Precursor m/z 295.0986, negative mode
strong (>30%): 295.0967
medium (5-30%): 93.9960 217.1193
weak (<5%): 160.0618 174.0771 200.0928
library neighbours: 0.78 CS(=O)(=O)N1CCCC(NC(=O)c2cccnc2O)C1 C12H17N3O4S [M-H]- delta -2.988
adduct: [M-H]-
neutral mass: 296.1055
formula: C11H16N6O2S
smiles: CC1CN(c2ncnc3nc[nH]c23)CCN1S(C)(=O)=O
instrument: Orbitrap ID-X
collision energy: NCE 20
